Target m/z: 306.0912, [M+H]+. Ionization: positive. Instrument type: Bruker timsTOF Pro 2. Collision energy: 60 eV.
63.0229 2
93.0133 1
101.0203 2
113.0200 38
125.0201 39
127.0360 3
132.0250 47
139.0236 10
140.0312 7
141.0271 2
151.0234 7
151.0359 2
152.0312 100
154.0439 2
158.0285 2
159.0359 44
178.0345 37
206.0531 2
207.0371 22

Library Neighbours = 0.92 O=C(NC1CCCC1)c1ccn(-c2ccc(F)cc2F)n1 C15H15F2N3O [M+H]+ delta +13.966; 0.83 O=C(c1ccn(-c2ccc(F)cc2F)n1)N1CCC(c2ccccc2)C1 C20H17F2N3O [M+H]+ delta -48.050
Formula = C12H9F2N7O
Fragments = 207.0371 C10H5F2N2O+; 178.0345 C9H4F2N2+; 159.0359 C9H4FN2+; 113.0200 C6H3F2+
Smiles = O=C(NCc1nnn[nH]1)c1ccn(-c2ccc(F)cc2F)n1
Name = 1-(2,4-difluorophenyl)-N-[(1H-1,2,3,4-tetrazol-5-yl)methyl]-1H-pyrazole-3-carboxamide
